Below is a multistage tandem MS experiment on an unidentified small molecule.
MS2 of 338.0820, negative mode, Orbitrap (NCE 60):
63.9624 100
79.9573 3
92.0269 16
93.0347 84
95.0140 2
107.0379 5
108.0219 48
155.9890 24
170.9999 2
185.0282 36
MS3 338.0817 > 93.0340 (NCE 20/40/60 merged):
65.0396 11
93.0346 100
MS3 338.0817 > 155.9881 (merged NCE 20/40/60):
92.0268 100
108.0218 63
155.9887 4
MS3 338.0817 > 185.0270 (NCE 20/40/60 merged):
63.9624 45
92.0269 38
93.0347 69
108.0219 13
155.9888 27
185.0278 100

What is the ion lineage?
C14H16N3O5S- -(C8H11N3O4S)-> C6H5O-
C14H16N3O5S- -(C10H14O3)-> C4H2N3O2S-
C14H16N3O5S- -(C6H7N3O2)-> C8H9O3S-
- What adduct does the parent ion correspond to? [M-H]-
- Formula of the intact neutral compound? C14H17N3O5S
- Which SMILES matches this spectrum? CCOc1ccc(S(=O)(=O)NC(C(=O)O)c2cnn(C)c2)cc1
